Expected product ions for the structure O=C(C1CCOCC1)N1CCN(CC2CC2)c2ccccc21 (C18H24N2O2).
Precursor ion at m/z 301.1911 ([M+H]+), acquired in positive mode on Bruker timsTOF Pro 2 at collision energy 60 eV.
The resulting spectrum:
67.055 (8) [C5H7+]
92.050 (17) [C6H6N+]
119.061 (10) [C7H7N2+]
132.069 (18) [C8H8N2+]
133.077 (100) [C8H9N2+]
145.077 (8) [C9H9N2+]
146.085 (11) [C9H10N2+]
147.092 (38) [C9H11N2+]
CCS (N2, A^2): 171.3
